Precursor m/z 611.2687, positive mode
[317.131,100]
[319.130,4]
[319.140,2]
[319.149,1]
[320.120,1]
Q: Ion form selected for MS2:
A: [2M+Na]+
Q: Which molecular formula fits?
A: C15H22N2O2S
Q: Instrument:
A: Bruker timsTOF Pro 2
Q: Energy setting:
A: stepped 20/40/60 eV
Q: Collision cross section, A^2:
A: 248.8
